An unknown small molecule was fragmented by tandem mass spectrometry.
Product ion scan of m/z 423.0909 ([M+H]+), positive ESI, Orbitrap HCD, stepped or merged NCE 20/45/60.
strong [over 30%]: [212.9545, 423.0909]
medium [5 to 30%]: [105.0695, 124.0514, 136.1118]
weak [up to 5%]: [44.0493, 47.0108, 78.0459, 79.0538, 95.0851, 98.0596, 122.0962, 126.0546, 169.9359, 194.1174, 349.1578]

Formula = C19H23BrN2O4
Smiles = COc1ccc(Br)c(C(=O)N2C3CCC2CC2(C3)CN(C)C(=O)CO2)c1
